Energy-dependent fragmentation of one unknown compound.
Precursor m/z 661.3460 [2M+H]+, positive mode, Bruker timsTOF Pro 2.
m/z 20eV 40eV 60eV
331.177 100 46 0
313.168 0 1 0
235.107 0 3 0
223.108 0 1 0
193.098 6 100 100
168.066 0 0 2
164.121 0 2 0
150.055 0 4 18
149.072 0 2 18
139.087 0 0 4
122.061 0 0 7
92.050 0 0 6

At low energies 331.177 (C17H23N4O3+) dominates the spectrum; 193.098 (C10H13N2O2+) does so at high energies.
{"formula": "C17H22N4O3", "name": "3-(3,5-dimethyl-1H-pyrazol-4-yl)-4-(3-methoxy-5-methylpyridine-2-carbonyl)morpholine", "smiles": "COc1cc(C)cnc1C(=O)N1CCOCC1c1c(C)n[nH]c1C"}
